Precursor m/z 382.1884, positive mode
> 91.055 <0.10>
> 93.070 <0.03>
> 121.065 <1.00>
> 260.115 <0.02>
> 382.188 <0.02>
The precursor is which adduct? [M+H]+
Which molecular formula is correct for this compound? C20H23N5O3
Predicted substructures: amide, methoxy, benzene ring, pyridine
Assigned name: N-[(2-methoxyphenyl)methyl]-3-methyl-N-[(oxolan-2-yl)methyl]-3H-[1,2,3]triazolo[4,5-b]pyridine-7-carboxamide
Tentative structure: COc1ccccc1CN(CC1CCCO1)C(=O)c1ccnc2c1nnn2C
Instrument: Bruker timsTOF Pro 2
Which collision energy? 20 eV
Collision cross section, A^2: 185.3
